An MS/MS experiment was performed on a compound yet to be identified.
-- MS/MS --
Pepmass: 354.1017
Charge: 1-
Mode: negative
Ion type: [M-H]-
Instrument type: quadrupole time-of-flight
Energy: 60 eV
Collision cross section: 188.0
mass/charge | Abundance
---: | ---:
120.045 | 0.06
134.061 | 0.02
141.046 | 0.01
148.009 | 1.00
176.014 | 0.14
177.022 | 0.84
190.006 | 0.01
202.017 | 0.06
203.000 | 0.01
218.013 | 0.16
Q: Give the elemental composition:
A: C19H18ClN3O2
Q: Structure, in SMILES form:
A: COc1cccc(C(C)NC(=O)c2c[nH]nc2-c2ccc(Cl)cc2)c1
